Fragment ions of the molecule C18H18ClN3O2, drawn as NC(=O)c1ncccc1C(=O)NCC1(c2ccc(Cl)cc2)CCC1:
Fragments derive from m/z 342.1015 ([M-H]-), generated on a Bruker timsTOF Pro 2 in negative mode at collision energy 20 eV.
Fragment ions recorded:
299.0962: 1.00 (C17H16ClN2O-)
342.1027: 0.24 (C18H17ClN3O2-)
324.0907: 0.09 (C18H15ClN3O-)
165.0477: 0.07 (C10H10Cl-)
121.0403: 0.03 (C6H5N2O-)
271.0652: 0.02 (C15H12ClN2O-)
Ion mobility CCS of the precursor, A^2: 183.2
